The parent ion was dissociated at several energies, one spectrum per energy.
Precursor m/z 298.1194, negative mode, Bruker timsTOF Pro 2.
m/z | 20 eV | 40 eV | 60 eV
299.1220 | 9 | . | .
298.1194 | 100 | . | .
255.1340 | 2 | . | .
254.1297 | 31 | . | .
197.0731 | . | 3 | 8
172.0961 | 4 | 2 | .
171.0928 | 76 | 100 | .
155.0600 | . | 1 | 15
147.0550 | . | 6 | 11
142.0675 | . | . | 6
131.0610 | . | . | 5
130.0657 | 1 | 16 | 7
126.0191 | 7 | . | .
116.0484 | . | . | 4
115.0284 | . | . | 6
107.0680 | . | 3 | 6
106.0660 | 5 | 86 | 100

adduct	[M-H]-
fragments	254.1297 C15H16N3O-, 171.0928 C11H11N2-, 155.0600 C10H7N2-, 147.0550 C8H7N2O-
formula	C16H17N3O3
smiles	Cc1ccccc1-n1ncc(C(=O)NC2(C(=O)O)CC2)c1C
